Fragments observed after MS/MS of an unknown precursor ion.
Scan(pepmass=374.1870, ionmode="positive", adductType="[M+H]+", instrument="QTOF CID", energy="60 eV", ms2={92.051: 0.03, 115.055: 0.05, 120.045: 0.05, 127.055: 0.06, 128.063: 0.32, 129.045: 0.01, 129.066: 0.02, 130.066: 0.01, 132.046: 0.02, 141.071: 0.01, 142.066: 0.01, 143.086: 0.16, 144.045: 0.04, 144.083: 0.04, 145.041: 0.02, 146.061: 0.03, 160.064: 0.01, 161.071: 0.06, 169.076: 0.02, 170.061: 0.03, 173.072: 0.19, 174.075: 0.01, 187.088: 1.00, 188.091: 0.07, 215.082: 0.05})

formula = C23H23N3O2
smiles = O=C(CCCc1nc2ccccc2c(=O)[nH]1)N1CC2CCC1c1ccccc12
